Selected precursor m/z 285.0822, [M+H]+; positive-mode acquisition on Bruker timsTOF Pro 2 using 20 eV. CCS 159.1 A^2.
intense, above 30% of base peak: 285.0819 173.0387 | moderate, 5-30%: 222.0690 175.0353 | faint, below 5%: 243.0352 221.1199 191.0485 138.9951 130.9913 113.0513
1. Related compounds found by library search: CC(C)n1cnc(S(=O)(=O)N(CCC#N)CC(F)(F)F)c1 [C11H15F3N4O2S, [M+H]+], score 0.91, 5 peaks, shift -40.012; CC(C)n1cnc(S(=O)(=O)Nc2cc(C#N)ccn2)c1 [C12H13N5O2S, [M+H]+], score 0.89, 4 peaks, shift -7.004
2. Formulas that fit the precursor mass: C19H9FN2 (-0.2 ppm), C12H17N2O2PS (+0.3 ppm), C11H13FN4O2S (+2.1 ppm), C6H14ClFN8S (+5.1 ppm); 38 CHNOPSFCl formulas within 10 ppm
3. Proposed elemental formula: C11H13FN4O2S
4. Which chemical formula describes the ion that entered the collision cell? C11H14FN4O2S+
5. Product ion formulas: 243.0352 C8H8FN4O2S+; 173.0387 C6H9N2O2S+; 130.9913 C3H3N2O2S+
6. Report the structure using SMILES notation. CC(C)n1cnc(S(=O)(=O)Nc2ncccc2F)c1
